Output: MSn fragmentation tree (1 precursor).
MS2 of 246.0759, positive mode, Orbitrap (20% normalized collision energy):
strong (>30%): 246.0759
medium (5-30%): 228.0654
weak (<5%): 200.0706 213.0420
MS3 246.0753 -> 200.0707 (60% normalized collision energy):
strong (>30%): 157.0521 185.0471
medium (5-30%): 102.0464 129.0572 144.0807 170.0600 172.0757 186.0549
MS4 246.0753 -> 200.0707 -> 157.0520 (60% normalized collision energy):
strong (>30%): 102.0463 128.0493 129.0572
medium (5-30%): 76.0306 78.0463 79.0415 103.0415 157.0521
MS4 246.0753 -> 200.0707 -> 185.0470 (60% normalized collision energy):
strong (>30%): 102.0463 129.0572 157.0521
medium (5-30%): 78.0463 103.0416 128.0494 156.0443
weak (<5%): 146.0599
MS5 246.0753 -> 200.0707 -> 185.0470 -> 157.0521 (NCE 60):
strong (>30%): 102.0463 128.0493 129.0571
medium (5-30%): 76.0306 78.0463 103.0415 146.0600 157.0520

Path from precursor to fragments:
C13H12NO4+ -(CH2O2)-> C12H10NO2+ -(C2H3O)-> C10H7NO+
C13H12NO4+ -(CH2O2)-> C12H10NO2+ -(CH3)-> C11H7NO2+ -(CO)-> C10H7NO+
adduct: [M+H]+
formula: C13H11NO4
smiles: COc1ccccc1-n1cc(C(=O)O)ccc1=O
